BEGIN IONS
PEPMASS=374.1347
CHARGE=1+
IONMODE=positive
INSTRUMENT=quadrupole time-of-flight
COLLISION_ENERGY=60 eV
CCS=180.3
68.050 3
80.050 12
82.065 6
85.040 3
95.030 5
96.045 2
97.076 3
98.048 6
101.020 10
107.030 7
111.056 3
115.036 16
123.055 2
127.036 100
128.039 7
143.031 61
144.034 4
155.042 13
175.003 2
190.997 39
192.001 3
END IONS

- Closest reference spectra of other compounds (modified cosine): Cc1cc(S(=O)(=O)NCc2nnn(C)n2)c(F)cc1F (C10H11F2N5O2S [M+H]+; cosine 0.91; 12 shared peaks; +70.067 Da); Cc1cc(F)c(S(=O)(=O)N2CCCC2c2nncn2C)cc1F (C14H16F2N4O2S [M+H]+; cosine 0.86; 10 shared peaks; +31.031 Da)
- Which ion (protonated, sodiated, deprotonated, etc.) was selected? [M+H]+
- Molecular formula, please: C16H21F2N3O3S
- Give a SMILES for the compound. Cc1cc(S(=O)(=O)N2CCC3C(C2)NC(=O)N3C(C)C)c(F)cc1F
